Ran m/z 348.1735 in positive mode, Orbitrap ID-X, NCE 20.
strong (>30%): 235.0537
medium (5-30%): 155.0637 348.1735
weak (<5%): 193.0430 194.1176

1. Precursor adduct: [M+H]+
2. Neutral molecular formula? C18H25N3O2S
3. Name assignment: N-CYCLOHEPTYL-2-{1-ETHYL-2-OXO-1H,2H,3H-PYRIDO[2,3-B][1,4]THIAZIN-3-YL}ACETAMIDE
4. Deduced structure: CCN1C(=O)C(CC(=O)NC2CCCCCC2)Sc2ncccc21
